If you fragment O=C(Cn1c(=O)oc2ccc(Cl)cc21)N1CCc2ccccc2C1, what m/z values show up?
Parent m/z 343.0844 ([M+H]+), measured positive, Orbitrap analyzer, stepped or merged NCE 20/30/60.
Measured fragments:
343.0841=61 C18H16ClN2O3+
209.9959=7
182.0001=100 C8H5ClNO2+
146.0957=6 C10H12N+
139.0052=22
138.0099=27 C7H5ClN+
134.0960=45 C9H12N+
129.0095=9
117.0693=9 C9H9+
105.0690=4 C8H9+
